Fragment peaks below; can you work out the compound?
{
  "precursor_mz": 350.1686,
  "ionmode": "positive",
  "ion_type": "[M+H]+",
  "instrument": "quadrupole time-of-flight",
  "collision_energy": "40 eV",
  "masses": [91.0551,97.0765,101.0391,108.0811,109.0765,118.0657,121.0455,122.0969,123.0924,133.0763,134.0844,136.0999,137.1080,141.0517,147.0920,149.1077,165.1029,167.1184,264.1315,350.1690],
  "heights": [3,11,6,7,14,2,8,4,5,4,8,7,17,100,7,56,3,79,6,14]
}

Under [M+H]+, neutral M equals 350.1686 - 1.0073 = 349.1613 Da.
Taking C18H21F2N3O2 from the 50 candidates at 10 ppm (+3.3 ppm error, RDBE 9).
Fragment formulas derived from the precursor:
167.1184 C9H15N2O+, loss of C9H7F2NO
149.1077 C9H13N2+, loss of C9H9F2NO2
147.0920 C9H11N2+, loss of C9H11F2NO2
141.0517 C8H7F2+, loss of C10H15N3O2
134.0844 C8H10N2+, loss of C10H12F2NO2
109.0765 C6H9N2+, loss of C12H13F2NO2
97.0765 C5H9N2+, loss of C13H13F2NO2
Confirmed: Cc1c(C2OCCC2C(=O)NCCc2ccc(F)c(F)c2)cnn1C (C18H21F2N3O2).
Stereo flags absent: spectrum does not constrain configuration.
